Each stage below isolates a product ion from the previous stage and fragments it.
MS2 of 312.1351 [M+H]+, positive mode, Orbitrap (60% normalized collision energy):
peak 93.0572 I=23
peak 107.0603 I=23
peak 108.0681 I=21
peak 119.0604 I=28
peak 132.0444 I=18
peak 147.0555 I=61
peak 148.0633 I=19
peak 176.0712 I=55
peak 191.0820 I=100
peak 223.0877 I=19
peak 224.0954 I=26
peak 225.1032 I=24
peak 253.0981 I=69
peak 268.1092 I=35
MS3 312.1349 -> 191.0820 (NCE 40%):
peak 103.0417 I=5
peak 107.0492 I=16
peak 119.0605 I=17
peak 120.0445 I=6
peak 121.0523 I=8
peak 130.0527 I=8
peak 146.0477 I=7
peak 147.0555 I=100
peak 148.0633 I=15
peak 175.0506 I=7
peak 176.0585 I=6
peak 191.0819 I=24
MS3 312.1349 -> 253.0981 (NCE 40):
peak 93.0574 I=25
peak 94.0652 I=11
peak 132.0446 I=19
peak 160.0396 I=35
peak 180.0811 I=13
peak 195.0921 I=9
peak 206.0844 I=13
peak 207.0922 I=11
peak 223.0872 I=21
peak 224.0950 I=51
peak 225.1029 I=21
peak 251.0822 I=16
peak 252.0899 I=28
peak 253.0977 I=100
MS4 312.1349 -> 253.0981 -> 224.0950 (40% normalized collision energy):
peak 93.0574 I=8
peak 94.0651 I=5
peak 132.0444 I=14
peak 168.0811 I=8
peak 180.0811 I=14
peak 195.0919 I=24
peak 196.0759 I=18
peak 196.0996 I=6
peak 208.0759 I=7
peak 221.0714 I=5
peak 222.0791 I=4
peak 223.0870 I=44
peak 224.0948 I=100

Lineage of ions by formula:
C17H18N3O3+ -(C7H7NO)-> C10H11N2O2+
C17H18N3O3+ -(C2H5NO)-> C15H13N2O2+ -(CHO)-> C14H12N2O+
FORMULA	C17H17N3O3
CLASS	Benzodiazepines
SMILES	COc1cc2c(cc1OC)C(c1ccc(N)cc1)=NNC(=O)C2
NAME	CFM-2
